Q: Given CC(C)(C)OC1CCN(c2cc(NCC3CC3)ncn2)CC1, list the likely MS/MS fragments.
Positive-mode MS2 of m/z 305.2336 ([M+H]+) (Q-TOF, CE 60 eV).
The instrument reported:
249.1700	103	C13H21N4O+
219.1240	135	C11H15N4O+
207.1243	304	C10H15N4O+
195.1248	999	C9H15N4O+
177.1140	310	C9H13N4+
163.0985	82	C8H11N4+
149.0834	290	C7H9N4+
137.0821	99	C6H9N4+
135.0672	184	C6H7N4+
123.0669	603	C5H7N4+
122.0710	88	C6H8N3+
109.0397	74
96.0556	67	C4H6N3+
84.0808	120	C5H10N+
82.0647	120	C5H8N+
CCS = 184.9
